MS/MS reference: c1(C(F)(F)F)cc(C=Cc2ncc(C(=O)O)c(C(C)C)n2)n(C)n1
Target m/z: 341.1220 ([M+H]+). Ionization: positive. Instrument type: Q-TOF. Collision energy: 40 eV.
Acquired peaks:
77.0395:151 80.0504:413 81.0582:458 94.0660:999 96.0817:731 112.0764:129 122.0610:458 140.0711:168 182.0529:740 244.1090:196 281.1022:532 301.1100:245 311.0756:221 321.1161:516 325.0915:241 341.1228:802
